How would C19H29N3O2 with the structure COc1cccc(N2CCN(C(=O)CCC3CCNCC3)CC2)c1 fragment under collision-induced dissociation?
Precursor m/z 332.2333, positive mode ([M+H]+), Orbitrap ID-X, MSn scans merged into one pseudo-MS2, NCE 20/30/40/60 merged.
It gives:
(140.1070, 100) (193.1335, 100) (332.2331, 54) (150.0912, 46) (122.0964, 33) (56.0494, 13) (135.0678, 11) (96.0807, 10) (107.0729, 9) (95.0854, 9) (106.0650, 8) (119.0729, 6)
